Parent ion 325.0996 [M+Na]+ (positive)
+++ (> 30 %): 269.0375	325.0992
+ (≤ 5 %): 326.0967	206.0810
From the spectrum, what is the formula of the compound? C13H19FN2O3S. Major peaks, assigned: 269.0375 C9H11FN2NaO3S+. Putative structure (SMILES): CCC(=O)Nc1ccc(F)c(S(=O)(=O)NC(C)(C)C)c1. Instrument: Bruker timsTOF Pro 2. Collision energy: 20 eV. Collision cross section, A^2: 174.3.
